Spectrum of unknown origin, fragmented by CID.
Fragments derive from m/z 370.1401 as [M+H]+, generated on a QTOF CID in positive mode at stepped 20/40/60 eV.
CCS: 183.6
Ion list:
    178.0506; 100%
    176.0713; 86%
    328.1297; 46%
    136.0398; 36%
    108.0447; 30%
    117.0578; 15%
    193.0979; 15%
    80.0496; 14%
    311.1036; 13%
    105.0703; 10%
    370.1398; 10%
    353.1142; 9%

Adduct [M+H]+ -> M = 370.1401 - 1.0073 = 369.1328 Da
10 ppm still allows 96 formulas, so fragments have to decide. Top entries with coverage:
C10H21FN7O5P +0.7 ppm, 100%
C19H19N3O5 +1.0 ppm, 100%
C14H20ClN7O3 +3.3 ppm, 100%
C13H20N7O4P +3.8 ppm, 100%
Tied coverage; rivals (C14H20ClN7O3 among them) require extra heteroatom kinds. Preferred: C19H19N3O5, +1.0 ppm, RDBE 12.
Fragment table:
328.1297 C17H18N3O4+, loss of ketene (C2H2O)
178.0506 C9H8NO3+, loss of C10H12N2O2
176.0713 C10H10NO2+, loss of C9H10N2O3
136.0398 C7H6NO2+, loss of C12H14N2O3
108.0447 C6H6NO+, loss of C13H14N2O4
Rough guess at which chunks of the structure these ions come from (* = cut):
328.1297 *Nc1ccc(O)c(C(=O)NCc2cccc(N3CCOC3=O)c2)c1
178.0506 *C(=O)c1cc(NC(C)=O)ccc1O
176.0713 *Cc1cccc(N2CCOC2=O)c1
108.0447 *Nc1ccc(O)c(*)c1
Taken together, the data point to CC(=O)Nc1ccc(O)c(C(=O)NCc2cccc(N3CCOC3=O)c2)c1 (C19H19N3O5).
